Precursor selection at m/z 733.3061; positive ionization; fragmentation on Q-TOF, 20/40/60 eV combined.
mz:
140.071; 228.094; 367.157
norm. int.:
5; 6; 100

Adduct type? [2M+H]+. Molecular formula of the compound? C20H19FN4O2. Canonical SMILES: CN1CCC(C(=O)Nc2ccc(-c3nc4cc(F)ccc4[nH]3)cc2)CC1=O.
